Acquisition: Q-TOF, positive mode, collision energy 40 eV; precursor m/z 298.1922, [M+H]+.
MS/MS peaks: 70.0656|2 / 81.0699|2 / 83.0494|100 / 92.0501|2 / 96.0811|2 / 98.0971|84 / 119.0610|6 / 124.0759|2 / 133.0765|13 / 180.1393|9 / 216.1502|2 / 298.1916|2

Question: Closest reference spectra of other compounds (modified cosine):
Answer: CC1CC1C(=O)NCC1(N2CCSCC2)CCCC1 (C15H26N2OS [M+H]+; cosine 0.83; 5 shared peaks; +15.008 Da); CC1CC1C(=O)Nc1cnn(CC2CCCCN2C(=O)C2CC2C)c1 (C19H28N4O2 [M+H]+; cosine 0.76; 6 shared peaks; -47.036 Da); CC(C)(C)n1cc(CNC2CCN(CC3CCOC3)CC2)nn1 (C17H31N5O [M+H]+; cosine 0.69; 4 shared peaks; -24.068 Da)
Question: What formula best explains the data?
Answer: C18H23N3O
Question: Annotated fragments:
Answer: 133.0765 C8H9N2+, 98.0971 C6H12N+, 83.0494 C5H7O+
Question: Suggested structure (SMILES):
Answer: C1CCC(Cn2cnc3ccccc32)CN1C(=O)C1CC1C
